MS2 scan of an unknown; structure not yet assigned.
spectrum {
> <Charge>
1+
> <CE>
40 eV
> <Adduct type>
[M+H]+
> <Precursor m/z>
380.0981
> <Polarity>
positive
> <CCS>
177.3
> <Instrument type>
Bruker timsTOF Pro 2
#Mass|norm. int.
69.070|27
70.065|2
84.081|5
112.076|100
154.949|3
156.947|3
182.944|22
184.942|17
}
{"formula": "C17H22BrN3O2", "smiles": "c1(C(=O)N2CCN(C(=O)N3CCCCC3)CC2)cccc(Br)c1"}
